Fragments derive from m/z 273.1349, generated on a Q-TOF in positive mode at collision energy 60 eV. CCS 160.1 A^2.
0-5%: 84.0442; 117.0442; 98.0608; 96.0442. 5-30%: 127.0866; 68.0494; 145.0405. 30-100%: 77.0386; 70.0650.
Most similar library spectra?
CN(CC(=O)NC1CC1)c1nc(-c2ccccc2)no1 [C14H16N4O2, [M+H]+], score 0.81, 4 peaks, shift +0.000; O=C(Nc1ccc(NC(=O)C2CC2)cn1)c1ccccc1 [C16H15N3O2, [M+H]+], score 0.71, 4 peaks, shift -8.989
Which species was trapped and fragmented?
[M+H]+
Anyone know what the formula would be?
C14H16N4O2
Total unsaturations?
9
Proposed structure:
CN1CCC(N(C)c2nc(-c3ccccc3)no2)C1=O
